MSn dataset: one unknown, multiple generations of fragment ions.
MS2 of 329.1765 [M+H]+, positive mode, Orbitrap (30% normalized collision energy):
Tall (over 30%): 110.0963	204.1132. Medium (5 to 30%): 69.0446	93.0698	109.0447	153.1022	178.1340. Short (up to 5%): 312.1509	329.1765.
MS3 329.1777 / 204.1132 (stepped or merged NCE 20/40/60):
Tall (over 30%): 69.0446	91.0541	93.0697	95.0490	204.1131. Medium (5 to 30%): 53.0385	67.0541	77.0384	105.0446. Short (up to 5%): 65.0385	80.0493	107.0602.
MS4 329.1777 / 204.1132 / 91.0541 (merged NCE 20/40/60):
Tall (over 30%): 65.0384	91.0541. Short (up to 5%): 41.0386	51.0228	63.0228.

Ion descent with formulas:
C18H22FN4O+, minus C7H8FN gives C11H14N3O+, minus C4H7N3O gives C7H7+
- MolecularFormula: C18H21FN4O
- Structure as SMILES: c1cnn(C2CC3CCC(C2)N3C(=O)NCc2ccc(F)cc2)c1
